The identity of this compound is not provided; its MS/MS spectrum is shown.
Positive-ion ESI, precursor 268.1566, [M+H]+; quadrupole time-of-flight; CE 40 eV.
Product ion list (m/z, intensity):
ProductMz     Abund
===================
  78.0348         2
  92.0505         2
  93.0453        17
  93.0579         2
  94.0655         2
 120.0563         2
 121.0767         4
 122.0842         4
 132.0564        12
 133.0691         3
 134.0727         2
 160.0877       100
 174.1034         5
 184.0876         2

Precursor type [M+H]+; M(neutral) = 268.1566 - 1.0073 = 267.1493 Da.
The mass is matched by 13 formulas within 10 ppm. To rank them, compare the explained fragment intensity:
C12H18FN5O -0.8 ppm, 95%
C15H17N5 +3.5 ppm, 95%
C12H21N5S -9.1 ppm, 94%
C14H22ClN3 -3.4 ppm, 20%
C9H19F2N5O2 -5.1 ppm, 5%
Candidate C15H17N5 preferred (+3.5 ppm, RDBE 10); candidates such as C12H18FN5O achieve the same coverage only with more heteroatom kinds.
Interpretation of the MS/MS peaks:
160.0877 C9H10N3+, loss of C6H8N2
132.0564 C7H6N3+, loss of C8H12N2
122.0842 C7H10N2+, loss of C8H8N3
121.0767 C7H9N2+, loss of C8H9N3
93.0453 C5H5N2+, loss of C10H13N3
It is 4-methyl-N-(3-{[1,2,4]triazolo[4,3-a]pyridin-3-yl}propyl)pyridin-2-amine, C15H17N5; SMILES string Cc1ccnc(NCCCc2nnc3ccccn23)c1.
